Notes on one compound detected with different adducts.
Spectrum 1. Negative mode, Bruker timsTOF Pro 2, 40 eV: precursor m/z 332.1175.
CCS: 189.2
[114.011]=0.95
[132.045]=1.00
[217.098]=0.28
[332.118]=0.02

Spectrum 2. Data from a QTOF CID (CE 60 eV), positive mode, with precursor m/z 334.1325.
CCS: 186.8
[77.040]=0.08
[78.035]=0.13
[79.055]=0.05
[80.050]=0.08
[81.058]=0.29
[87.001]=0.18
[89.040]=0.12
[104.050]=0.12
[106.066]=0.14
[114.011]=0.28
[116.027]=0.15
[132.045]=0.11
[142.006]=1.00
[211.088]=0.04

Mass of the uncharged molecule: 333.1248 from 332.1175 as [M-H]-; 333.1252 from 334.1325 as [M+H]+.
1. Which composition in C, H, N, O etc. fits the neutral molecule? C17H20ClN3O2
2. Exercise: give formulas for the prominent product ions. from the [M-H]- precursor, 217.098 C12H13N2O2-, 132.045 C8H6NO-, 114.011 C5H5ClN-
3. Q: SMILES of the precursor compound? Cc1ccc(NC(=O)c2cc(Cl)cn2C)cc1C(=O)NC(C)C
